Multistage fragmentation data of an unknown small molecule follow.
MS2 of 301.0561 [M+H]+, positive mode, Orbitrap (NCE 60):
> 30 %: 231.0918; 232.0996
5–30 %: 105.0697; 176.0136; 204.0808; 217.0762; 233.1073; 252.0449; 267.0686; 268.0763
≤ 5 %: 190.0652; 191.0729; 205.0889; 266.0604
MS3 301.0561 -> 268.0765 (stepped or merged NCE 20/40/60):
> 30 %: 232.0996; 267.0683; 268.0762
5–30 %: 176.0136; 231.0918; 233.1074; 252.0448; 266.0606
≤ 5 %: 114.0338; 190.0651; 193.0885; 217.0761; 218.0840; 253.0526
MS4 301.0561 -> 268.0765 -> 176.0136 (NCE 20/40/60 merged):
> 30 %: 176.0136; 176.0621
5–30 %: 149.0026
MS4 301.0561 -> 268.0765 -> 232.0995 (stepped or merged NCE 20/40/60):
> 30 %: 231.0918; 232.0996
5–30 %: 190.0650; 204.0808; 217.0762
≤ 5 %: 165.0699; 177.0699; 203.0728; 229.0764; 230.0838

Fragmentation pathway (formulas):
C16H14ClN2S+ -(HS)-> C16H13ClN2+ -(ClH)-> C16H12N2+
Q: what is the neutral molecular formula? C16H13ClN2S
Deduced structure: Cc1ccccc1C1=NCC(=S)Nc2ccc(Cl)cc21
